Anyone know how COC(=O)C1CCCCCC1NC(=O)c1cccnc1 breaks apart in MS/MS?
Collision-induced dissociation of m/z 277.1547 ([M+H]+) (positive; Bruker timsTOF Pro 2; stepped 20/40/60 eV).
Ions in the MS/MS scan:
277.155 | 1.00; 245.129 | 0.05; 170.118 | 0.03; 149.035 | 0.13; 123.081 | 0.24; 123.056 | 0.19; 108.045 | 0.08; 106.029 | 0.25; 105.045 | 0.04; 95.086 | 0.19; 80.050 | 0.17; 78.034 | 0.29; 67.055 | 0.03
CCS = 172.7
